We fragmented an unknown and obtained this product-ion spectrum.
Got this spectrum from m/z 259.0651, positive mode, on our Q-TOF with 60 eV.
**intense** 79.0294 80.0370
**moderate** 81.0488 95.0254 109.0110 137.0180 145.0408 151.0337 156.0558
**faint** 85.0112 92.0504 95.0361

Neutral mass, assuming [M+H]+: 259.0651 - 1.0073 = 258.0578 Da.
10 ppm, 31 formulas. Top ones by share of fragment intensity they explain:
C12H10N4OS +1.1 ppm, 100%
C11H12ClFN2O2 +2.7 ppm, 88%
C9H11FN4O2S -3.3 ppm, 97%
C10H15N2O2PS -5.3 ppm, 97%
C11H15ClN2OS -6.0 ppm, 93%
Formula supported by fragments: C12H10N4OS, +1.1 ppm, RDBE 10.
Fragment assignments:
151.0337 C7H7N2S+, loss of C5H4N2O
137.0180 C6H5N2S+, loss of C6H6N2O
109.0110 C6H5S+, loss of C6H6N4O
80.0370 C4H4N2+, loss of C8H7N2OS
79.0294 C4H3N2+, loss of C8H8N2OS
The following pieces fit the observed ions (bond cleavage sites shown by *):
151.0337 *Nc1sc(C)c(C)c1C#N
109.0110 *c1sc(C)c(C)c1*
80.0370 *c1cnccn1
79.0294 *c1cnccn1
Answer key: N-(3-cyano-4,5-dimethylthiophen-2-yl)pyrazine-2-carboxamide (C12H10N4OS); SMILES Cc1sc(NC(=O)c2cnccn2)c(C#N)c1C
